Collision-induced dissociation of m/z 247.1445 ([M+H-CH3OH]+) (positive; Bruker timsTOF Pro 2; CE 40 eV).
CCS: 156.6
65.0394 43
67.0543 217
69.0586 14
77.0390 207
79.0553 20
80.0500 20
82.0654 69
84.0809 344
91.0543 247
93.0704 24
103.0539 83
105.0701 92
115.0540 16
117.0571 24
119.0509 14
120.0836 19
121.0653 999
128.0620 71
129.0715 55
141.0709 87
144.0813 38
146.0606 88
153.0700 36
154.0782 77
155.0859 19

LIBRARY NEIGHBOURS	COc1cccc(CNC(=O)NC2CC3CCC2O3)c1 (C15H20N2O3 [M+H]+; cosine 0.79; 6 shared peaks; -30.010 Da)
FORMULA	C15H22N2O3
FRAGMENTS	146.0606 C9H8NO+; 121.0653 C8H9O+; 105.0701 C8H9+; 103.0539 C8H7+; 91.0543 C7H7+; 84.0809 C5H10N+; 77.0390 C6H5+; 67.0543 C5H7+
SMILES	COC1(CNC(=O)NCc2cccc(CO)c2)CCC1
